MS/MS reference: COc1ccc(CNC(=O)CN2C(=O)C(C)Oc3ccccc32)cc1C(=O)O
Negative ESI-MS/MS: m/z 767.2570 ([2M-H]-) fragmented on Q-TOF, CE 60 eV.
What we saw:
strong (>30%): 120.0457 [C7H6NO-] 130.0667 [C9H8N-] 162.0561 [C9H8NO2-] 190.0876 [C11H12NO2-] 267.1149 [C16H15N2O2-] 311.1405 [C18H19N2O3-] 339.1347 [C19H19N2O4-]
medium (5-30%): 108.0451 [C6H6NO-] 132.0456 [C8H6NO-] 134.0608 [C8H8NO-] 146.0254 [C8H4NO2-] 148.0402 [C8H6NO2-] 148.0771 [C9H10NO-] 176.0712 [C10H10NO2-] 232.0963
weak (<5%): 106.0676 [C7H8N-] 164.0712 [C9H10NO2-]
CCS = 261.1
